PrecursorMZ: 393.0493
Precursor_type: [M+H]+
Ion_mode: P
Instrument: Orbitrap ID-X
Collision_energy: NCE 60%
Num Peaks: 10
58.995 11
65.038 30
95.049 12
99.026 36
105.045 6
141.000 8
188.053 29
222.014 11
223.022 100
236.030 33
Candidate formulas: C18H17ClN2O2S2 (+0.1 ppm), C18H12Cl2F2N4 (+3.4 ppm), C13H17ClF3O6P (+4.3 ppm); 120 CHNOPSFCl formulas within 5 ppm
Which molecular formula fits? C18H17ClN2O2S2
Structure, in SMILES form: Cc1nc(-c2ccc(Cl)cc2)sc1CCNS(=O)(=O)c1ccccc1
